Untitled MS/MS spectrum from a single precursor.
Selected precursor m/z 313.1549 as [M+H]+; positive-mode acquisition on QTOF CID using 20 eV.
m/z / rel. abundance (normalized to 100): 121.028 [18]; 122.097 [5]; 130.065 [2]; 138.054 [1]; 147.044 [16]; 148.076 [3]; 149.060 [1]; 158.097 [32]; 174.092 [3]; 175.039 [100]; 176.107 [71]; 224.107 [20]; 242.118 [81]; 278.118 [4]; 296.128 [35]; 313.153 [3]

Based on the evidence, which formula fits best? C18H20N2O3
Substructure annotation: amide, benzene ring
SMILES: CCc1ccccc1NC(=O)CCOc1ccccc1C(N)=O
